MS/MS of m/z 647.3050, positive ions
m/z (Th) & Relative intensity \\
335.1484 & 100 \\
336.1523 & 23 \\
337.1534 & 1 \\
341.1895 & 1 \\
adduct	[2M+Na]+
formula	C17H20N4O2
fragments	335.1484 C17H20N4NaO2+
instrument	Bruker timsTOF Pro 2
collision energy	40 eV
ccs	261.8
